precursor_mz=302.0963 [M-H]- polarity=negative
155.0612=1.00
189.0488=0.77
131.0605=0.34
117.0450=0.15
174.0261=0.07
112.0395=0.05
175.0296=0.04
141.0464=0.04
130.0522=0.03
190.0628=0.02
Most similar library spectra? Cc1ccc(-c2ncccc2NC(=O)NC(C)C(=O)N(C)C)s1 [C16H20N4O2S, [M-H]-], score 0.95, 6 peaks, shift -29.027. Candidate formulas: C15H17N3O2S (-1.9 ppm), C8H17N9S2 (-4.1 ppm), C14H22ClNO2S (-7.9 ppm); 44 CHNOPSFCl formulas within 10 ppm. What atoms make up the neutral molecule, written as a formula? C15H17N3O2S. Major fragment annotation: 189.0488 C10H9N2S-, 174.0261 C9H6N2S-, 112.0395 C5H6NO2-. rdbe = 9. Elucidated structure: Cc1ccc(-c2ncccc2NC(=O)NC2(CO)CC2)s1. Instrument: Bruker timsTOF Pro 2. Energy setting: 40 eV. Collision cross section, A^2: 184.7.
